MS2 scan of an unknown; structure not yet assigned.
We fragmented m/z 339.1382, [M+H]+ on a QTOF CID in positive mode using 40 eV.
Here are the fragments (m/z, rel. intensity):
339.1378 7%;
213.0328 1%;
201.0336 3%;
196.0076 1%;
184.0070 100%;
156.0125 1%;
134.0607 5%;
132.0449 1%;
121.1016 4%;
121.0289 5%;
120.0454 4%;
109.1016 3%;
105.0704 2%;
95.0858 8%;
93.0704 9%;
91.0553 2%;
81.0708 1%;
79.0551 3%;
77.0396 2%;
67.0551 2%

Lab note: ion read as [M+H]+, so M = 339.1382 - 1.0073 = 338.1309 Da.
The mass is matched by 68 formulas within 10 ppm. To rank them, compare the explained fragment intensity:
C14H16F2N6O2 +1.9 ppm, 100%
C15H20FN4O2P +0.4 ppm, 99%
C16H22N2O4S +2.6 ppm, 98%
C14H16F2N6O2 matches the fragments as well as C16H22N2O4S; still, the formula is C16H22N2O4S (+2.6 ppm, RDBE 7).
Product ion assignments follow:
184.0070 C7H6NO3S+, loss of C9H17NO
134.0607 C8H8NO+, loss of C8H15NO3S
121.1016 C9H13+, loss of C7H10N2O4S
120.0454 C7H6NO+, loss of C9H17NO3S
109.1016 C8H13+, loss of C8H10N2O4S
95.0858 C7H11+, loss of C9H12N2O4S
93.0704 C7H9+, loss of C9H14N2O4S
79.0551 C6H7+, loss of C10H16N2O4S
Structural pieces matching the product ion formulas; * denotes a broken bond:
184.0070 *C(=O)c1ccc(S(N)(=O)=O)cc1
79.0551 *c1ccc(*)cc1
In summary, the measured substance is CC1N(C(=O)c2ccc(S(N)(=O)=O)cc2)CCC12CCOCC2, of composition C16H22N2O4S.
